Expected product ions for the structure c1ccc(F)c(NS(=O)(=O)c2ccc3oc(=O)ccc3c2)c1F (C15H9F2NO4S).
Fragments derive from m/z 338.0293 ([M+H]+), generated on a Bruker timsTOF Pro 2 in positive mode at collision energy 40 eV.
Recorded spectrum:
m/z,intensity,label
89.0386,3,
102.0462,5,C8H6+
109.0324,3,
118.0417,6,C8H6O+
129.0388,41,
146.0367,100,C9H6O2+
Collision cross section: 172.3
